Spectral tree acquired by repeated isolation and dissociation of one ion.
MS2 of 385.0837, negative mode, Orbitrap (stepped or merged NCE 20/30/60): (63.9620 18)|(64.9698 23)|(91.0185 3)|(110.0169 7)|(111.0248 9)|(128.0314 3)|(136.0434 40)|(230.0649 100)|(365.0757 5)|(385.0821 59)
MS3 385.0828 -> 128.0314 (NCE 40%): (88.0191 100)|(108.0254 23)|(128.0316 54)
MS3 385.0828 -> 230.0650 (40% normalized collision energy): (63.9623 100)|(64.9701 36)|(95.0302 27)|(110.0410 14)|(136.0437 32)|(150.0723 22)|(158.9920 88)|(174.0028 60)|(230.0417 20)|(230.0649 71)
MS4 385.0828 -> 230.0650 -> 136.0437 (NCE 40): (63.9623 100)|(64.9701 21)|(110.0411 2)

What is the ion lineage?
C17H16F3N2O3S- -(C11H12FNO3S)-> C6H4F2N-
adduct: [M-H]-
formula: C17H17F3N2O3S
smiles: CCC(C)NS(=O)(=O)c1ccc(F)c(C(=O)Nc2ccc(F)c(F)c2)c1
